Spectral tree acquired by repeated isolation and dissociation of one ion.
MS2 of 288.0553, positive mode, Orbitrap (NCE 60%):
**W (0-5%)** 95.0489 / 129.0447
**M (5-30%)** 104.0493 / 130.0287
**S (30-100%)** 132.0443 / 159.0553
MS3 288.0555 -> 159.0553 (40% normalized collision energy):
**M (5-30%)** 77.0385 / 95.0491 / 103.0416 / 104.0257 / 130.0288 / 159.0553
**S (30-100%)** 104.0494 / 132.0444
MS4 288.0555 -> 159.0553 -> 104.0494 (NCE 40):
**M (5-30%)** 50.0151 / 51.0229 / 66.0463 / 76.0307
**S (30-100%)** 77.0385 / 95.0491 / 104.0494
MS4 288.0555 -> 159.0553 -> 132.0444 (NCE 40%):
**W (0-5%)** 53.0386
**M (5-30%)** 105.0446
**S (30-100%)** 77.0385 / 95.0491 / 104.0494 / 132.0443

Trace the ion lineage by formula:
C12H10N5O2S+ -(C3H3N3OS)-> C9H7N2O+ -(C2HNO)-> C7H6N+
C12H10N5O2S+ -(C3H3N3OS)-> C9H7N2O+ -(CHN)-> C8H6NO+
1. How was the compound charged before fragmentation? [M+H]+
2. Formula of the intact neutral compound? C12H9N5O2S
3. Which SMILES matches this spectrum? O=C(Cn1ncc2ccccc2c1=O)Nc1nncs1
4. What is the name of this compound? 2-(1-oxophthalazin-2(1H)-yl)-N-(1,3,4-thiadiazol-2-yl)acetamide
